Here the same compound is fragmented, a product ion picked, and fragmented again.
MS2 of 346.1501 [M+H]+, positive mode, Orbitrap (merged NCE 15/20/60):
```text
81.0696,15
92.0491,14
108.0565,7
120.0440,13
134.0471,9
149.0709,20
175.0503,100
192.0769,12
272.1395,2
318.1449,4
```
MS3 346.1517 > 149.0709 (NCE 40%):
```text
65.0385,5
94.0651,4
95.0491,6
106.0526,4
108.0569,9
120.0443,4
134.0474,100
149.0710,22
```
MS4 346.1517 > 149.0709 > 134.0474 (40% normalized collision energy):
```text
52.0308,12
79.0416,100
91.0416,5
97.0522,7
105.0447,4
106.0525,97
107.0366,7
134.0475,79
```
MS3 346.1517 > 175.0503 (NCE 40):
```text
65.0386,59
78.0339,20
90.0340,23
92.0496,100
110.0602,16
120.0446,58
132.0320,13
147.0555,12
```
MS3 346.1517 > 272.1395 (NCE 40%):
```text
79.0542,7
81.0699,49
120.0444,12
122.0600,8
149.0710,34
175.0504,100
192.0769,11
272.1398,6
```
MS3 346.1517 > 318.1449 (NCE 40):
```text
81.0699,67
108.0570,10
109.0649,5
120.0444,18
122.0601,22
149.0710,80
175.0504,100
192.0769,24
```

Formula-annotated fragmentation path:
C16H20N5O4+ -(N2)-> C16H20N3O4+
formula: C16H19N5O4
smiles: COc1ccc(C(=O)NC2CCC(C(=O)O)CC2)cc1-n1cnnn1
